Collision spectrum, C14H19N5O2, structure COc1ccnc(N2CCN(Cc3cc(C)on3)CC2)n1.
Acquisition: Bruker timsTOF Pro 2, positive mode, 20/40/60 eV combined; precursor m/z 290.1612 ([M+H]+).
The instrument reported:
LOW ABUNDANCE (≤ 5 %)	82.0660 83.0616 96.0451 124.0880 126.0667 137.0627 138.0675 150.0672
LESS ABUNDANT (5–30 %)	95.0613 109.0422
ABUNDANT (> 30 %)	152.0829 178.0984 207.1247 290.1619
Collision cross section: 168.6
